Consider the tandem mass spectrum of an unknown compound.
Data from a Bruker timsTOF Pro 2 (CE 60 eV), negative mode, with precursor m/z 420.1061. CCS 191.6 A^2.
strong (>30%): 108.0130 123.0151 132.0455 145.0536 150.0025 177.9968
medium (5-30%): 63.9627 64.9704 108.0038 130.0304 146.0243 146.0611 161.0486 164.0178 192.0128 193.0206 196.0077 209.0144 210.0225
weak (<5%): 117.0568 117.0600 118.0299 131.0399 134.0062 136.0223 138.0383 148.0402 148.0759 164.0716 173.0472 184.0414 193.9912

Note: [M-H]- assumed; M = 420.1061 + 1.0073 = 421.1134 Da.
Mass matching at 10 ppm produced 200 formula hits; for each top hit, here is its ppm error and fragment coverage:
C19H20F5NO2S -0.3 ppm, 100%
C17H17F2N7O2S +0.3 ppm, 100%
C19H23N3O4S2 +0.9 ppm, 100%
C18H21FN5O2PS -0.9 ppm, 100%
Rather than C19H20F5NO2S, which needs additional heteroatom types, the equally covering C19H23N3O4S2 is selected (+0.9 ppm, RDBE 10).
Major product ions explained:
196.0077 C8H6NO3S-, loss of C11H16N2OS
192.0128 C9H6NO2S-, loss of C10H16N2O2S
177.9968 C8H4NO2S-, loss of C11H18N2O2S
150.0025 C7H4NOS-, loss of C12H18N2O3S
146.0611 C9H8NO-, loss of C10H14N2O3S2
145.0536 C9H7NO-, loss of C10H15N2O3S2
132.0455 C8H6NO-, loss of C11H16N2O3S2
123.0151 C6H5NS-, loss of C13H17N2O4S
108.0130 C2H6NO2S-, loss of C17H16N2O2S
Rough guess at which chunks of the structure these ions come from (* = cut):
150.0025 *Sc1ccccc1NC(*)=O
146.0611 *CN(C)C(=O)c1cccc(*)c1
145.0536 *CN(C)C(=O)c1cccc(*)c1
123.0151 *Nc1ccccc1S*
Output: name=2-{1-[3-(dimethylsulfamoyl)phenyl]-N-methylformamido}-N-[2-(methylsulfanyl)phenyl]acetamide; formula=C19H23N3O4S2; smiles=CSc1ccccc1NC(=O)CN(C)C(=O)c1cccc(S(=O)(=O)N(C)C)c1
